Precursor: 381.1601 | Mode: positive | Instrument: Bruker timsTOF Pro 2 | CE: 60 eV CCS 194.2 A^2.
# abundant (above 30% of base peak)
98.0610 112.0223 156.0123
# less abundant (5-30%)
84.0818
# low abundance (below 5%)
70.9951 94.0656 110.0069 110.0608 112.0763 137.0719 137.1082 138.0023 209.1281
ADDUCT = [M+H]+
CANDIDATE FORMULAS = C17H24N4O4S (+2.6 ppm), C15H26F2N4OS2 (+3.2 ppm), C18H17FN8O (+5.0 ppm), C20H26FO4P (-6.4 ppm), C13H26F2O10 (+9.0 ppm); 106 CHNOPSFCl formulas within 10 ppm
FORMULA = C17H24N4O4S
SMILES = CC(NC(=O)C1CCCN(C(=O)N2CCCC2)C1)c1ncc(C(=O)O)s1
